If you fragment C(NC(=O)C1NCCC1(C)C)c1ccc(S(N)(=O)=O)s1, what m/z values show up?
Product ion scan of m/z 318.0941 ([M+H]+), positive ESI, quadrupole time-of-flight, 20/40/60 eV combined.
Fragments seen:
low abundance, 0-5%: m/z 96.081 [C6H10N+]; 112.022 [C5H6NS+]; 175.984 [C5H6NO2S2+]
less abundant, 5-30%: m/z 82.066 [C5H8N+]; 83.073 [C5H9N+]; 318.094 [C12H20N3O3S2+]
abundant, 30-100%: m/z 98.097 [C6H12N+]
